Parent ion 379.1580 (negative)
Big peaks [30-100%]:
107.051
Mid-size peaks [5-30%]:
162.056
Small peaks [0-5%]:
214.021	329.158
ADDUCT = [M-H]-
CANDIDATE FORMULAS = C18H22F2N4O3 (-1.9 ppm), C13H20N10O4 (-4.3 ppm), C17H30Cl2N2O3 (+5.1 ppm), C12H28F3N4O2PS (+7.9 ppm); 96 CHNOPSFCl formulas within 10 ppm
FORMULA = C18H22F2N4O3
NAME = N-{2-[2-(difluoromethoxy)phenyl]ethyl}-4-(3-methyl-1,2,4-oxadiazol-5-yl)piperidine-1-carboxamide
SMILES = Cc1noc(C2CCN(C(=O)NCCc3ccccc3OC(F)F)CC2)n1
INSTRUMENT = Bruker timsTOF Pro 2
COLLISION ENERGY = 40 eV
CCS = 186.0
